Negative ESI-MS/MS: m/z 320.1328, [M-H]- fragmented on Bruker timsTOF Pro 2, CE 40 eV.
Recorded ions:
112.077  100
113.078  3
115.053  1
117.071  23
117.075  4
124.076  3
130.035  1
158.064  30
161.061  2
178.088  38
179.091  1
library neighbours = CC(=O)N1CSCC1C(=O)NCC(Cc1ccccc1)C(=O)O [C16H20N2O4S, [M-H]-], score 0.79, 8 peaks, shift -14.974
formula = C17H23NO3S
fragments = 178.088 C10H12NO2-, 158.064 C7H12NOS-, 112.077 C6H10NO-
smiles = C1CC(CC(=O)NC(CC(=O)O)c2ccccc2C)CCS1
name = 3-(2-methylphenyl)-3-[2-(thian-4-yl)acetamido]propanoic acid
